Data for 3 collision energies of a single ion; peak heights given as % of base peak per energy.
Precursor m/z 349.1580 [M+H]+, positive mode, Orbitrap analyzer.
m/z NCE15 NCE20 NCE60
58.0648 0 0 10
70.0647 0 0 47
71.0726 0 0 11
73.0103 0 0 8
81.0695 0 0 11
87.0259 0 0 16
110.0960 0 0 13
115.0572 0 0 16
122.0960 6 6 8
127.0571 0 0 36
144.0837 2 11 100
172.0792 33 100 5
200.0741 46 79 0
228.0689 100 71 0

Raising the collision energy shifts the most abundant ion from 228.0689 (C10H14NO3S+) to 144.0837 (C7H14NS+).
fragments	228.0689 C10H14NO3S+, 200.0741 C9H14NO2S+, 172.0792 C8H14NOS+, 144.0837 C7H14NS+, 127.0571 C7H11S+, 115.0572 C6H11S+, 110.0960 C7H12N+, 87.0259 C4H7S+
formula	C18H24N2O3S
smiles	CCC1SC(CC)C(=O)N(CC(=O)Nc2cccc(C)c2C)C1=O
